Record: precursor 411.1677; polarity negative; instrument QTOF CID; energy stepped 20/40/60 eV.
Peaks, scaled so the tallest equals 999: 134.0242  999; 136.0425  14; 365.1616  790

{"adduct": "[M+HCOO]-", "neutral_mass": "366.1692", "formula": "C20H22N4O3", "precursor_ion": "C21H23N4O5-", "fragments": "365.1616 C20H21N4O3-, 134.0242 C7H4NO2-", "smiles": "CN1CCN(C(=O)NCCn2c(=O)oc3ccccc32)Cc2ccccc21"}
